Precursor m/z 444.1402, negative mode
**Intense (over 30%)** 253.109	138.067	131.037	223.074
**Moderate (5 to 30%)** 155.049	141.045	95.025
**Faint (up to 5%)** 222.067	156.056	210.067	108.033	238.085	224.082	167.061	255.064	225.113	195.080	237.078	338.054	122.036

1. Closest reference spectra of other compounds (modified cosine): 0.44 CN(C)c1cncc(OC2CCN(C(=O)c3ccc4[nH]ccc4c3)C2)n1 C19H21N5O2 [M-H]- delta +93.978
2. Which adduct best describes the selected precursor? [M-H]-
3. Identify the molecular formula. C20H18F3N7O2
4. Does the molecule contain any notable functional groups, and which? secondary amine; benzene ring; indole; pyrazole; pyrimidine; trifluoromethyl
5. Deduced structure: CNCc1cc(Oc2ccc3c(ccn3C(=O)Nc3cc(C(F)(F)F)n(C)n3)c2)ncn1
6. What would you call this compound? Acrizanib
7. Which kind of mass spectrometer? Orbitrap ID-X
8. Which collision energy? 60% (normalized)
